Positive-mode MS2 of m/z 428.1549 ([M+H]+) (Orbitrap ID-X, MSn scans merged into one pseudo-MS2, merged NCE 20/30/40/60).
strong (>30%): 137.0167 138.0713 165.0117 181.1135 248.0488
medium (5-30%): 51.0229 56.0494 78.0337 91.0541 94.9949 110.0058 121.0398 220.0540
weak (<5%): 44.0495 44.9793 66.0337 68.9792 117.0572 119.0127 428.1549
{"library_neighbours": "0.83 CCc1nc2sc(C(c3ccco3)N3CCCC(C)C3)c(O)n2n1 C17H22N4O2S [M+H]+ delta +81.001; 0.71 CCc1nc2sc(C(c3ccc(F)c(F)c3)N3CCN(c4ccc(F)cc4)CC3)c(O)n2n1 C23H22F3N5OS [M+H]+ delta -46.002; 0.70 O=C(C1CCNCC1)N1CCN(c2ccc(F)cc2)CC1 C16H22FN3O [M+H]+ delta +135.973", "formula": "C21H22FN5O2S", "rdbe": "13", "smiles": "CCc1nc2sc(C(c3ccco3)N3CCN(c4ccccc4F)CC3)c(O)n2n1"}
